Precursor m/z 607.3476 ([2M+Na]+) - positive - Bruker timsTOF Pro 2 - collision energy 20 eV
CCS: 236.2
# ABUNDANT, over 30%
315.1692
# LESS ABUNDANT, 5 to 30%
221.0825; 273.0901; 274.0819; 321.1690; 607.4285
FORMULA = C16H24N2O3
